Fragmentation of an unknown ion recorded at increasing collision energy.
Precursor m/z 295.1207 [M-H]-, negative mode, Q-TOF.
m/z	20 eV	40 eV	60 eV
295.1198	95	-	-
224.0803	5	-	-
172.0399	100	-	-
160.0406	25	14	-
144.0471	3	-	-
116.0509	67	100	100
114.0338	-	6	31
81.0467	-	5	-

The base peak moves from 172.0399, C10H6NO2-, at the lowest energy to 116.0509, C8H6N-, at the highest.
Assign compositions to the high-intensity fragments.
172.0399 C10H6NO2-, 160.0406 C9H6NO2-, 116.0509 C8H6N-, 114.0338 C8H4N-
Empirical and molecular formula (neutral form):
C16H16N4O2
Annotation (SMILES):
Cc1nnc(COC(=O)c2cccc3cc[nH]c23)n1C1CC1
Compound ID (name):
(4-cyclopropyl-5-methyl-4H-1,2,4-triazol-3-yl)methyl 1H-indole-7-carboxylate
